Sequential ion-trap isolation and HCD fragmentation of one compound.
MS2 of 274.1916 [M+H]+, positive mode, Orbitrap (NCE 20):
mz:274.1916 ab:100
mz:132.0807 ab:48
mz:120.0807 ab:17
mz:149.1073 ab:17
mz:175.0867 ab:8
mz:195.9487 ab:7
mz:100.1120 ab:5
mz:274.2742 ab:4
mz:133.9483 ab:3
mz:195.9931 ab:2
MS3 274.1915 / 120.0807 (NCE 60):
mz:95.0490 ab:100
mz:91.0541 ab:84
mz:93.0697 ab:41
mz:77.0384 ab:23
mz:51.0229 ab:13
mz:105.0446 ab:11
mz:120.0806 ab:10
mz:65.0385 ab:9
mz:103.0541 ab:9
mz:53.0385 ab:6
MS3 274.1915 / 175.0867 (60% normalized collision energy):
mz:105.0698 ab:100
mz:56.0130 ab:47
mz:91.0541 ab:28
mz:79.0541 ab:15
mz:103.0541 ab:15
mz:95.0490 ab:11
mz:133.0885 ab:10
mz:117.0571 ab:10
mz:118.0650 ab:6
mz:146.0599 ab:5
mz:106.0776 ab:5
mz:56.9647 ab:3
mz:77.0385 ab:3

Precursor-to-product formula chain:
C16H24N3O+, minus C8H14N2O gives C8H10N+
C16H24N3O+, minus C6H13N gives C10H11N2O+
- State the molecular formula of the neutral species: C16H23N3O
- Best-matching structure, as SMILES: C1(NC(=O)NCc2ccc3c(c2)CNC3)CCCCC1
- Name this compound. 1-cyclohexyl-3-[(2,3-dihydro-1H-isoindol-5-yl)methyl]urea
